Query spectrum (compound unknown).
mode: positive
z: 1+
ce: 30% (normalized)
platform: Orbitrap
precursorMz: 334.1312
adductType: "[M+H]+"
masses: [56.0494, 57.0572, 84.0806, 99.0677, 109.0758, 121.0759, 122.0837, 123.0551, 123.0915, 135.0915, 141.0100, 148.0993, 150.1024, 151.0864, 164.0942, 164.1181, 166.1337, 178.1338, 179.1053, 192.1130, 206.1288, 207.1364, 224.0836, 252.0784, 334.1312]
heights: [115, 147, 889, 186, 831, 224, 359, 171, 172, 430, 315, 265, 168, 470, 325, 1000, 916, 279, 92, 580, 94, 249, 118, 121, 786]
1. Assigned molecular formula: C17H20ClN3O2
2. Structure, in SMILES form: Cn1cc(C2CCN(C(=O)COc3ccccc3Cl)CC2)cn1
3. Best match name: 2-(2-chlorophenoxy)-1-[4-(1-methyl-1H-pyrazol-4-yl)piperidin-1-yl]ethan-1-one
